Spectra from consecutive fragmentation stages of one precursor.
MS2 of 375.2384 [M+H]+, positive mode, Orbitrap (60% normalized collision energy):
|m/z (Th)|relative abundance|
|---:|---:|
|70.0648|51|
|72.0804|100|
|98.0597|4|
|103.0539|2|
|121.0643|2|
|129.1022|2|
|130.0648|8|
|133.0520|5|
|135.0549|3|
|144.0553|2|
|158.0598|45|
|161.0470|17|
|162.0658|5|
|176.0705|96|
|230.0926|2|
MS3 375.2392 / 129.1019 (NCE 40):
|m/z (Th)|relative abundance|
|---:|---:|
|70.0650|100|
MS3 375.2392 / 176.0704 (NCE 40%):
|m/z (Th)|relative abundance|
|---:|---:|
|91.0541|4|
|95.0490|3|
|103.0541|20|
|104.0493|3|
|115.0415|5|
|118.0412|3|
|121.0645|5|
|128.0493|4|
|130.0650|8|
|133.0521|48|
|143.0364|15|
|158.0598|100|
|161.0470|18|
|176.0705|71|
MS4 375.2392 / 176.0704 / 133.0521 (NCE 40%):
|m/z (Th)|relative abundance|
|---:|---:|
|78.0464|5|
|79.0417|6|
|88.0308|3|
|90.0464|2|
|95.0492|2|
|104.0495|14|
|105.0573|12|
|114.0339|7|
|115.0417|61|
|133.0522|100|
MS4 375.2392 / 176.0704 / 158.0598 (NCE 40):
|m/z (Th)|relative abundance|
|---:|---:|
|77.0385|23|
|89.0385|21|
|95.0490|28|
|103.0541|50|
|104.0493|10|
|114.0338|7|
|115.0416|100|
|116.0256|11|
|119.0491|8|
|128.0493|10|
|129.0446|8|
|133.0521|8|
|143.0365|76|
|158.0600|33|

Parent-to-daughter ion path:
C20H31N4O3+, minus C14H18N2O2 gives C6H13N2O+
C20H31N4O3+, minus C10H21N3O gives C10H10NO2+, minus C2H3O gives C8H7NO+
C20H31N4O3+, minus C10H21N3O gives C10H10NO2+, minus H2O gives C10H8NO+
1. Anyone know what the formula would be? C20H30N4O3
2. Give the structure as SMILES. CNC(=O)C1CCCN1C(=O)NCC(c1cccc(OC)c1)N1CCCC1
